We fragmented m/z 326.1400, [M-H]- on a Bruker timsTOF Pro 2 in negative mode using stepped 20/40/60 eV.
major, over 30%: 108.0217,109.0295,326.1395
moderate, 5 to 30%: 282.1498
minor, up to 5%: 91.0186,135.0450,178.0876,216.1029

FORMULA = C19H21NO4
SMILES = CCN(Cc1ccccc1C(=O)O)CC1COc2ccccc2O1
NAME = 2-({[(2,3-dihydro-1,4-benzodioxin-2-yl)methyl](ethyl)amino}methyl)benzoic acid
